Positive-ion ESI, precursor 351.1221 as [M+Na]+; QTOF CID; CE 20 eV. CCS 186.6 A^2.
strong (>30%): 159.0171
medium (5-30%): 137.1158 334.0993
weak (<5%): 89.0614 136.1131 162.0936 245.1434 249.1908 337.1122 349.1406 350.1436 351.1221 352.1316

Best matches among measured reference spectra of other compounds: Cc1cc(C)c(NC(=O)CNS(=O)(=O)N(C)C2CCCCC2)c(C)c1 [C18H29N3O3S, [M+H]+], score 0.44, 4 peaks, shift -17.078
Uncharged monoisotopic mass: 328.1336
What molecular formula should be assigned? C17H17FN4O2
Precursor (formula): C17H17FN4NaO2+
Fragmentation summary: 159.0171 C6H4N2NaO2+
Which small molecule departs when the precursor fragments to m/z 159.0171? C11H13FN2
Give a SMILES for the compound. NC(=O)c1ccc(C(=O)N2CCN(C3CC3)c3ccc(F)cc32)[nH]1
State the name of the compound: 5-(4-cyclopropyl-7-fluoro-1,2,3,4-tetrahydroquinoxaline-1-carbonyl)-1H-pyrrole-2-carboxamide
